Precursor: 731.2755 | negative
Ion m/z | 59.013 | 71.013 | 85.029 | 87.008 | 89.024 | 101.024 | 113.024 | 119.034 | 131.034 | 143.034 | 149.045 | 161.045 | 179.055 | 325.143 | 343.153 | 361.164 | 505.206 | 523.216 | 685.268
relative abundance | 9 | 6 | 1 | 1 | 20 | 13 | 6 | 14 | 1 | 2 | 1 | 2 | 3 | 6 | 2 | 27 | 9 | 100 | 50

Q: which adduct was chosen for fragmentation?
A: [M+HCOO]-
Q: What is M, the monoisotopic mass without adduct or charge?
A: 686.2786
Q: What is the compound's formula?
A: C32H46O16
Q: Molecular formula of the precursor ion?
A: C33H47O18-
Q: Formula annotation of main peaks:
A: 685.268 C32H45O16-, 523.216 C26H35O11-, 505.206 C26H33O10-, 361.164 C20H25O6-, 119.034 C4H7O4-, 101.024 C4H5O3-, 89.024 C3H5O3-, 59.013 C2H3O2-
Q: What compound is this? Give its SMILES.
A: COc1cc(CC(COC2OC(CO)C(O)C(O)C2O)C(COC2OC(CO)C(O)C(O)C2O)Cc2ccc(O)c(OC)c2)ccc1O
Q: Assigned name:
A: Secoisolariciresinol diglucoside
Q: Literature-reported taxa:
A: Linum usitatissimum
Q: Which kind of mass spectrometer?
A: Orbitrap ID-X
Q: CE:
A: NCE 30%
